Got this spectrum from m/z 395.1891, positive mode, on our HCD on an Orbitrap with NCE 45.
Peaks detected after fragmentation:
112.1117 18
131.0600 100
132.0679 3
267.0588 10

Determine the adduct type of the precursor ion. [M+H]+. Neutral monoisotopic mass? 394.1827. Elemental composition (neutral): C22H26N4OS. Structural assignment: CN1CCC(CNC(=O)c2ccccc2SCc2cn3ccccc3n2)CC1.
